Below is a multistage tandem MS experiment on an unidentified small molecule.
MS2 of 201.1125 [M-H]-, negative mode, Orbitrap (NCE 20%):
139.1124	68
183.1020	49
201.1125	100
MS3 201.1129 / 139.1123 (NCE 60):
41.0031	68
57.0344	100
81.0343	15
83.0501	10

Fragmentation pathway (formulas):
C10H17O4-, minus CH2O3 gives C9H15O-
formula: C10H18O4
class: Fatty acids and conjugates
name: sebacic acid
smiles: O=C(O)CCCCCCCCC(=O)O
